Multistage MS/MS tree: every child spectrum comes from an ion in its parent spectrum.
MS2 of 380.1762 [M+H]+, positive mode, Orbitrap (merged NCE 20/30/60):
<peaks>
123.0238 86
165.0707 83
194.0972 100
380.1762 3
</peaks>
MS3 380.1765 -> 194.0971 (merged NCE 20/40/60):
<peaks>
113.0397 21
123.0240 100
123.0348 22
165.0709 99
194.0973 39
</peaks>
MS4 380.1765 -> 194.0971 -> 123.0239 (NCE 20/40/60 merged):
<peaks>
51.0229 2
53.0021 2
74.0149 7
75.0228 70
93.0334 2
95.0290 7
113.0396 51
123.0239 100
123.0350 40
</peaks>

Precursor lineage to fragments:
C22H23FN3O2+ -(C11H10N2O)-> C11H13FNO+ -(C4H9N)-> C7H4FO+
Elemental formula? C22H22FN3O2
Structure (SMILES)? O=C(CCCN1CC=C(n2c(=O)[nH]c3ccccc32)CC1)c1ccc(F)cc1
Compound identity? droperidol
